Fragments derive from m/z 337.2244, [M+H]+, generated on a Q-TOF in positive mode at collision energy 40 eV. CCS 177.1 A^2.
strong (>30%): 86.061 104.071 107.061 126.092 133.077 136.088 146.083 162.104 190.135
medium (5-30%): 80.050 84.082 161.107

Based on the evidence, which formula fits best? C17H28N4O3
Name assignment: 2-({4-[(2-aminopyridin-4-yl)methyl]-6,6-dimethylmorpholin-2-yl}methoxy)-N,N-dimethylacetamide
Structure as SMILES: CN(C)C(=O)COCC1CN(Cc2ccnc(N)c2)CC(C)(C)O1
